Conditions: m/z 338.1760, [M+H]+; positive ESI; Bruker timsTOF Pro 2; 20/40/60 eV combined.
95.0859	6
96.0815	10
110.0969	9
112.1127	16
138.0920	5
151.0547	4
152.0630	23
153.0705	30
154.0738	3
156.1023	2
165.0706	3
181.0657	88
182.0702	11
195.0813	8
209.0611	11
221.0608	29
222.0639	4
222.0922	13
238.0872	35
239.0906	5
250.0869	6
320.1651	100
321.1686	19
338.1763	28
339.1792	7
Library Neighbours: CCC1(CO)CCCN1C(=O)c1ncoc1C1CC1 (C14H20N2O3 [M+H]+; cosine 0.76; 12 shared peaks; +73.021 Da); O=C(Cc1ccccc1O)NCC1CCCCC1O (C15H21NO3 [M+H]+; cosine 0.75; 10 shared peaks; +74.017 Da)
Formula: C21H23NO3
Precursor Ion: C21H24NO3+
Fragments: 320.1651 C21H22NO2+; 238.0872 C15H12NO2+; 221.0608 C15H9O2+; 181.0657 C13H9O+; 153.0705 C12H9+
Neutral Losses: H2O (water) to 320.1651
Smiles: C1CN(C(=O)Cc2cc3c(ccc4ccccc43)o2)CCC1(O)CC
Name: 1-(4-ethyl-4-hydroxypiperidin-1-yl)-2-{naphtho[2,1-b]furan-2-yl}ethan-1-one
